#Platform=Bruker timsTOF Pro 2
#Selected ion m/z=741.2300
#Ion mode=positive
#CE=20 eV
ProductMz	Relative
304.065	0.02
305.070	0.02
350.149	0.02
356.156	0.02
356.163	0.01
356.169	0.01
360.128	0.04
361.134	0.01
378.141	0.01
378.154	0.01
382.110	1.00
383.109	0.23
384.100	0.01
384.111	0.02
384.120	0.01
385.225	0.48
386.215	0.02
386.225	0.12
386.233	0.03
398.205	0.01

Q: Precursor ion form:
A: [2M+Na]+
Q: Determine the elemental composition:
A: C19H21NO4S
